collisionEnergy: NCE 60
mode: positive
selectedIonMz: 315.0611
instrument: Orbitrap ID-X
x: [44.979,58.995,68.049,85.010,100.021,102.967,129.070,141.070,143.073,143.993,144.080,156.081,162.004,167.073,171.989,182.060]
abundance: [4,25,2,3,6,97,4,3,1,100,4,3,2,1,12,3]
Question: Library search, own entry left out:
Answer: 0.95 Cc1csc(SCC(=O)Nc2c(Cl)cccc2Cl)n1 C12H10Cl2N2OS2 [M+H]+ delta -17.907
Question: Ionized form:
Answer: [M+H]+
Question: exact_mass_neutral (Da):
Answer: 314.0548
Question: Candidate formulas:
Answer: C10H16ClF5OS (+2.4 ppm), C8H15F5N2OS2 (-2.5 ppm), C16H14N2OS2 (-3.0 ppm), C7H13F2N6O2PS (+3.8 ppm); 42 CHNOPSFCl formulas within 5 ppm
Question: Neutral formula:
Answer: C16H14N2OS2
Question: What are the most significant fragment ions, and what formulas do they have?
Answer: 171.989 C6H6NOS2+; 143.993 C5H6NS2+; 58.995 C2H3S+
Question: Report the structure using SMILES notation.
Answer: Cc1csc(SCC(=O)Nc2ccc3ccccc3c2)n1
